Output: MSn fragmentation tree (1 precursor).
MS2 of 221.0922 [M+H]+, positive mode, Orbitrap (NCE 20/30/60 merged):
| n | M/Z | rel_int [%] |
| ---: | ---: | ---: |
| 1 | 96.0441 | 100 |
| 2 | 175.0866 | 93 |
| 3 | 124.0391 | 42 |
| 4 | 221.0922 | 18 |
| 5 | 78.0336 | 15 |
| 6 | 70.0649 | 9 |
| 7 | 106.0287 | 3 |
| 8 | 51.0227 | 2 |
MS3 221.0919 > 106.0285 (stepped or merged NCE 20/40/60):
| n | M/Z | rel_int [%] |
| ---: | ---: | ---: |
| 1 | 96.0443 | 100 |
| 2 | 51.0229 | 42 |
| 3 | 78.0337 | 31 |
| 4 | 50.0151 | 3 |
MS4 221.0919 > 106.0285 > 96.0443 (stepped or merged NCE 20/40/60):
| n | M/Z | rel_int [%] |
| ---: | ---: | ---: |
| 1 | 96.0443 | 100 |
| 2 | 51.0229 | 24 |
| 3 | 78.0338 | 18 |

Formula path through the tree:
C11H13N2O3+ -(C5H9NO2)-> C6H4NO+
{"formula": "C11H12N2O3", "smiles": "C(=O)(c1ccccn1)N1CCCC1C(=O)O"}
